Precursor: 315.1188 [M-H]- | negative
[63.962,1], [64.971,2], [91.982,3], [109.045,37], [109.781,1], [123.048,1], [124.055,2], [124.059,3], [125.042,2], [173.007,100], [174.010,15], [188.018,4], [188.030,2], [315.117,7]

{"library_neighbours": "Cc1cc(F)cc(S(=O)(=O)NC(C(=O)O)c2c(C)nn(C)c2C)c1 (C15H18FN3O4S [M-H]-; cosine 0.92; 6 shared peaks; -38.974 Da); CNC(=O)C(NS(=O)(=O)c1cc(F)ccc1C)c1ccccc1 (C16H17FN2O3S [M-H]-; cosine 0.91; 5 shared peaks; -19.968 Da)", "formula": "C14H21FN2O3S", "fragments": "188.018 C7H7FNO2S-, 173.007 C7H6FO2S-, 109.045 C7H6F-", "smiles": "c1cc(C)c(F)cc1S(=O)(=O)NCC(C)N1CCOCC1", "instrument": "Bruker timsTOF Pro 2", "collision_energy": "40 eV", "ccs": "175.8"}
